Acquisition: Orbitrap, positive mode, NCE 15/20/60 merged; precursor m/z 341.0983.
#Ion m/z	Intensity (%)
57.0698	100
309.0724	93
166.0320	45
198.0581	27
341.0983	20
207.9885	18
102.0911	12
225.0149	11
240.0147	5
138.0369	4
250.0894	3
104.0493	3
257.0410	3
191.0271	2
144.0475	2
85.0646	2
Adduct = [M+H]+
Precursor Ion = C15H21N2O3S2+
Fragments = 309.0724 C14H17N2O2S2+; 166.0320 C8H8NOS+; 57.0698 C4H9+
Diagnostic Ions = 57.0698 = butyl cation
Formula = C15H20N2O3S2
Groups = ester; amide; methoxy; aniline nitrogen; thiophene
Name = methyl 2-{[(2,2-dimethylpropanoyl)carbamothioyl]amino}-5,6-dihydro-4H-cyclopenta[b]thiophene-3-carboxylate
Smiles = COC(=O)c1c(NC(=S)NC(=O)C(C)(C)C)sc2c1CCC2
